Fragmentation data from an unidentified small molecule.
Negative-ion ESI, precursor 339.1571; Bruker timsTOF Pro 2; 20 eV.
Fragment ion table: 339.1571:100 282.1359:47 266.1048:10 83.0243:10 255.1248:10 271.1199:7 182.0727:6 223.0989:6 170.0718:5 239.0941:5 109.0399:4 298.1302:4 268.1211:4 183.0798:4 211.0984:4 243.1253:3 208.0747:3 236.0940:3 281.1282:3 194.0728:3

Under [M-H]-, neutral M equals 339.1571 + 1.0073 = 340.1644 Da.
Neutral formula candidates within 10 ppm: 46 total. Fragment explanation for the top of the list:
C13H25FN2O7 -0.6 ppm, 91%
C17H20N6O2 -1.2 ppm, 100%
C12H21ClN10 +1.3 ppm, 89%
C14H26F2N2O3S +3.4 ppm, 96%
C15H19F3N6 +6.0 ppm, 90%
Looks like C17H20N6O2 is the answer: fragments fit, -1.2 ppm, RDBE 11.
With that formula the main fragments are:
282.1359 C15H16N5O-, loss of C2H3NO
266.1048 C14H12N5O-, loss of C3H7NO
255.1248 C14H15N4O-, loss of C3H4N2O
223.0989 C13H11N4-, loss of C4H8N2O2
182.0727 C11H8N3-, loss of C6H11N3O2
170.0718 C10H8N3-, loss of C7H11N3O2
83.0243 C3H3N2O-, loss of C14H16N4O
Structure: [nH]1cc(-c2cccnc2)nc1C1CC(OC)CN1Cc1nonc1C (C17H20N6O2).
